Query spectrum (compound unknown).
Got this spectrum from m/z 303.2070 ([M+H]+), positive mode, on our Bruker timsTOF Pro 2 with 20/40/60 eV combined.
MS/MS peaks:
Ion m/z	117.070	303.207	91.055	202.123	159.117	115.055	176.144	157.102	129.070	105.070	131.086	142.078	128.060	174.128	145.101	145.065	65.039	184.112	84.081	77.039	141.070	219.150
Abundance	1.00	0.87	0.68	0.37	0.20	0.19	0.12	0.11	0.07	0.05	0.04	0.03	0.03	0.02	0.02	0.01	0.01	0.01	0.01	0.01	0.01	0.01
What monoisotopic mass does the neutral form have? 302.1994. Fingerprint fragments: 91.055 = benzyl/tropylium. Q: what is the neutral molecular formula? C18H26N2O2. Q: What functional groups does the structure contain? urea, benzene ring, piperidine. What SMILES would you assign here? N1(C(=O)NCC2CCCO2)CCC(c2ccccc2)C(C)C1.
